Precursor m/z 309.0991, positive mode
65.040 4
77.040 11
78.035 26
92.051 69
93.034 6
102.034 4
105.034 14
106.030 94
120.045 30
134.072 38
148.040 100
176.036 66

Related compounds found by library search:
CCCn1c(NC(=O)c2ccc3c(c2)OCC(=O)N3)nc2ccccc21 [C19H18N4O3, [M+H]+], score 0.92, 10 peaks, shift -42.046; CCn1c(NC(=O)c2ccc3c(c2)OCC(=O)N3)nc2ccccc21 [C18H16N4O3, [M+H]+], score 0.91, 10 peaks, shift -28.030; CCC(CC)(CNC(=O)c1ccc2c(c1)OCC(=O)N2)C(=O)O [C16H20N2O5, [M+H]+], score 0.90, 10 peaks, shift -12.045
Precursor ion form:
[M+H]+
Candidate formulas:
C16H12N4O3 (+2.9 ppm), C8H13F5N4O3 (+3.4 ppm), C16H20O2S2 (+4.4 ppm); 55 CHNOPSFCl formulas within 10 ppm
Formula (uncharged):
C16H12N4O3
Peak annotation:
176.036 C9H6NO3+, 148.040 C8H6NO2+, 134.072 C7H8N3+, 120.045 C7H6NO+, 106.030 C6H4NO+, 105.034 C7H5O+, 92.051 C6H6N+, 78.035 C5H4N+
What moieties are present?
amide; lactam; benzene ring; imidazole
Elucidated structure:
O1CC(=O)Nc2ccc(C(=O)Nc3nc4ccccc4[nH]3)cc21
Instrument:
Bruker timsTOF Pro 2
Collision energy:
60 eV
CCS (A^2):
176.0
